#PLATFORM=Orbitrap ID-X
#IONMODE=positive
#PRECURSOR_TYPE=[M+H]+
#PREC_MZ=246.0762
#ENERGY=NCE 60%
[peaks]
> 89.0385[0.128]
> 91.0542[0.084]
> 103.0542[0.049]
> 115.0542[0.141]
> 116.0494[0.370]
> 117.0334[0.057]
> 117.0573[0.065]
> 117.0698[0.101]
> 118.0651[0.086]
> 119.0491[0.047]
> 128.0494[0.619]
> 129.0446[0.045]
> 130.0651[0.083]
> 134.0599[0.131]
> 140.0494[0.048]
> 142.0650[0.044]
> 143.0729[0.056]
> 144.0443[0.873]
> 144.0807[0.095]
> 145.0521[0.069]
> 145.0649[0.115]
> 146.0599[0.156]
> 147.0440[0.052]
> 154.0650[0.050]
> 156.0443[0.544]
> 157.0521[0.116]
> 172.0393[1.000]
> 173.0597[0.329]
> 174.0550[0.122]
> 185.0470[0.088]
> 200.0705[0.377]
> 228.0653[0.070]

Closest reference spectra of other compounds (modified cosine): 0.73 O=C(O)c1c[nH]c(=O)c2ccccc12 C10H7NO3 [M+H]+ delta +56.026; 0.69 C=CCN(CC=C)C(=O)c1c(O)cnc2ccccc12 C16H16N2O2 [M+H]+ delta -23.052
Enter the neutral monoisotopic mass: 245.0688
What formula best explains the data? C13H11NO4
